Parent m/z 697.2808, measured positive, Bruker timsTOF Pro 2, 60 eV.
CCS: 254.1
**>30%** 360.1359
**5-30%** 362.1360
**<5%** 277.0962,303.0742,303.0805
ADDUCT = [2M+Na]+
FORMULA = C16H23N3O3S
SMILES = C=CCNC(=O)NCc1cccc(S(=O)(=O)N2CCCCC2)c1
